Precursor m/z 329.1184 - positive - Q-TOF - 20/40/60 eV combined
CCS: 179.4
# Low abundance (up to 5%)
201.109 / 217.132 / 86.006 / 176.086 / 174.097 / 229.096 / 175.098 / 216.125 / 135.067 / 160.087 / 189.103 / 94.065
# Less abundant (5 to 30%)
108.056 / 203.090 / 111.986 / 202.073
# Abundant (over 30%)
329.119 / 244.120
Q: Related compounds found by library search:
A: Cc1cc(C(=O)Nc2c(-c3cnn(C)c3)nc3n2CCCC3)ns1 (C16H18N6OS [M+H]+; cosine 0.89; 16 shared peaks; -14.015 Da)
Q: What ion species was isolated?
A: [M+H]+
Q: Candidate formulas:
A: C16H22Cl2N2O (+0.6 ppm), C15H16N6OS (+1.5 ppm), C10H11F3N10 (-2.7 ppm), C13H22ClFO6 (+6.8 ppm); 65 CHNOPSFCl formulas within 10 ppm
Q: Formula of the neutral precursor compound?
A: C15H16N6OS
Q: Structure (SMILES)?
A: Cn1cc(-c2nc3n(c2NC(=O)c2cscn2)CCCC3)cn1
Q: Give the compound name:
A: N-[2-(1-methyl-1H-pyrazol-4-yl)-5H,6H,7H,8H-imidazo[1,2-a]pyridin-3-yl]-1,3-thiazole-4-carboxamide
